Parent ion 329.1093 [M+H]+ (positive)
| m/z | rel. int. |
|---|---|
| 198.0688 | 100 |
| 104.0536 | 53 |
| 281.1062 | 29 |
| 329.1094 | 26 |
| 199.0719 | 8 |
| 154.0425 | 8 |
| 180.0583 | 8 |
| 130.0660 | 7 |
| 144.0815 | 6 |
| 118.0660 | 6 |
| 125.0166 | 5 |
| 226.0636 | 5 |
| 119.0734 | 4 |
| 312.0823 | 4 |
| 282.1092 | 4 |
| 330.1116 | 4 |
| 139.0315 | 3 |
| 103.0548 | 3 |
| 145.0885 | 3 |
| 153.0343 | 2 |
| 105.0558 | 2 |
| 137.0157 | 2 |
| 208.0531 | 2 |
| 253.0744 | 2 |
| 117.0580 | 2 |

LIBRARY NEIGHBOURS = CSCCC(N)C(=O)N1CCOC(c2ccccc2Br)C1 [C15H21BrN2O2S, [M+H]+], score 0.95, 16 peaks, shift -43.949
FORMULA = C15H21ClN2O2S
PRECURSOR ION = C15H22ClN2O2S+
NEUTRAL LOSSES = CH4S (methanethiol) to 281.1062
GROUPS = amide, primary amine, thioether, benzene ring, morpholine, aryl chloride
SMILES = CSCCC(N)C(=O)N1CCOC(c2ccccc2Cl)C1
INSTRUMENT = Bruker timsTOF Pro 2
COLLISION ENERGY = 20/40/60 eV combined
CCS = 175.7
